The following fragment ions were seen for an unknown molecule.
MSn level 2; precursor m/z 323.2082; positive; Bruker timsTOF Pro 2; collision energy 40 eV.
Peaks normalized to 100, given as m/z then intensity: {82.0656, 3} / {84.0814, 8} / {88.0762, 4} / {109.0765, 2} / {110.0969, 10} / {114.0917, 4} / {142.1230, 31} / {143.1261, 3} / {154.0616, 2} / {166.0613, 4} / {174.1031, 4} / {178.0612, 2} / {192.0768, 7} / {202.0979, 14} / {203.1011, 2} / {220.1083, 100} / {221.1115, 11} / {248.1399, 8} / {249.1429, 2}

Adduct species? [M+H]+
Give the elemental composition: C16H26N4O3
Q: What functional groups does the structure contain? ester, methoxy, tertiary amine, aniline nitrogen, piperidine, pyrimidine
Suggested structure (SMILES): CCOC(=O)c1cnc(NC2CCCN(CCOC)C2)nc1C
